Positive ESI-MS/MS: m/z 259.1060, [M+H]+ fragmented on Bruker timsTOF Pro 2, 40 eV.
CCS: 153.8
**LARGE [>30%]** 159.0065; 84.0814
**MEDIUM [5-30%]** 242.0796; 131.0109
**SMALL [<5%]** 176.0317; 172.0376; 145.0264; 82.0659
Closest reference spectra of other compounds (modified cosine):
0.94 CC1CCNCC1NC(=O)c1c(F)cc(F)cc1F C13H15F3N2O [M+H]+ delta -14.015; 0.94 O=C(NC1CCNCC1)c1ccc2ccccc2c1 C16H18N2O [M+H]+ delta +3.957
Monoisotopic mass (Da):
258.0980
Formula:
C12H13F3N2O
Neutral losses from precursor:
H3N (ammonia) to 242.0796
Are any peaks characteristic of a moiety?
84.0814 = tetrahydropyridinium (piperidine type)
Calc. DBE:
6
Functional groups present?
amide, secondary amine, benzene ring, piperidine, aryl fluoride
Give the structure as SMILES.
N(C(=O)c1ccc(F)c(F)c1F)C1CCCNC1
